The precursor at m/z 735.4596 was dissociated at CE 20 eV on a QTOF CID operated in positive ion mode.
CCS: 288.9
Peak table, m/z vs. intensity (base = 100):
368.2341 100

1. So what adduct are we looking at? [2M+H]+
2. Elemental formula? C22H29N3O2
